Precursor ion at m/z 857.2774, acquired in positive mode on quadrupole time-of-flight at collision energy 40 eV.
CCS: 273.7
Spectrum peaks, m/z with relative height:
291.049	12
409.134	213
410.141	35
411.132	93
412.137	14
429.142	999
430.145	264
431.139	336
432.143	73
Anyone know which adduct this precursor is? [2M+H]+. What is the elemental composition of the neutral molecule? C18H20ClF3N6O.
